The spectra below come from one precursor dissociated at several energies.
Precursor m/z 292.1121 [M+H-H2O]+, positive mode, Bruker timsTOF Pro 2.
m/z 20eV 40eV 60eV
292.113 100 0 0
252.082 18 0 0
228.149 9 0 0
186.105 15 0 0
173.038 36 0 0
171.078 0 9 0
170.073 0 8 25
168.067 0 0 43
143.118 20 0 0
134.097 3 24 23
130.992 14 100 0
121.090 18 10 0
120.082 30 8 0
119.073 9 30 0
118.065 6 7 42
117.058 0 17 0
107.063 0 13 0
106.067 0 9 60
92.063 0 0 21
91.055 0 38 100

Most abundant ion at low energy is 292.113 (C14H18N3O2S+); at high energy it is 91.055 (C7H7+).
- Interpreted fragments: 252.082 C11H14N3O2S+, 130.992 C3H3N2O2S+, 121.090 C8H11N+, 120.082 C8H10N+, 119.073 C8H9N+, 118.065 C8H8N+, 117.058 C8H7N+, 92.063 C7H8+
- What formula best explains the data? C14H19N3O3S
- 2D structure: Cc1ccc(CO)cc1NS(=O)(=O)c1cnn(C(C)C)c1
